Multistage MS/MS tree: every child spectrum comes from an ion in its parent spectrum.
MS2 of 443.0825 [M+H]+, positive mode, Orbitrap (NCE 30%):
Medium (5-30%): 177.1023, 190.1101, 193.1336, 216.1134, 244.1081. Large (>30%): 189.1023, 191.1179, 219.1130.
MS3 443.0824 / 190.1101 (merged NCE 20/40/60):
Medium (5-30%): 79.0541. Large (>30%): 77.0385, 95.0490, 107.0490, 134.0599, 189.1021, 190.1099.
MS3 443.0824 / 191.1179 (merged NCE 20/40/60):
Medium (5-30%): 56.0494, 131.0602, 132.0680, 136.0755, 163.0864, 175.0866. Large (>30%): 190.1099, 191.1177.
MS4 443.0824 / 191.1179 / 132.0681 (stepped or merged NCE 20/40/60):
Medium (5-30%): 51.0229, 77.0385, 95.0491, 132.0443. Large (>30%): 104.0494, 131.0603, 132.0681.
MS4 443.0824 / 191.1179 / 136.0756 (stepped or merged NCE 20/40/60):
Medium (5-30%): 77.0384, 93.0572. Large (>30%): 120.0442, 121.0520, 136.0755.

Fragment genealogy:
C19H20BrN6O2+, minus C8H6BrN4O gives C11H14N2O+
C19H20BrN6O2+, minus C8H5BrN4O gives C11H15N2O+, minus C3H7O gives C8H8N2+
C19H20BrN6O2+, minus C8H5BrN4O gives C11H15N2O+, minus C3H5N gives C8H10NO+
Formula: C19H19BrN6O2
Smiles: COc1ccccc1N1CCN(C(=O)c2nnn(-c3ccc(Br)cc3)n2)CC1
